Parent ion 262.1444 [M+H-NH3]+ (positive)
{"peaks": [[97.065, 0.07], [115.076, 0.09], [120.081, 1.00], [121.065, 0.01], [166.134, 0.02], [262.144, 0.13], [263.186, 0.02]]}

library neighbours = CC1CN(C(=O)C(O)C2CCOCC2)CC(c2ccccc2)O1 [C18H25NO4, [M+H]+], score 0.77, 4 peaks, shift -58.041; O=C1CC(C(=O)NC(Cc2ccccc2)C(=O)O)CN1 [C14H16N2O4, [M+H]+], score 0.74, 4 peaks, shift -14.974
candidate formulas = C8H22N8OS (-0.2 ppm), C15H22N2O3 (+2.3 ppm), C13H24F2N2S (+3.0 ppm), C13H19FN6 (-6.7 ppm), C12H26N2O3S (-9.9 ppm); 13 CHNOPSFCl formulas within 10 ppm
formula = C15H22N2O3
precursor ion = C15H20NO3+
smiles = CC(N)c1ccc(NC(=O)C2(CO)CCOCC2)cc1
instrument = Bruker timsTOF Pro 2
collision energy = 20 eV
ccs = 161.6
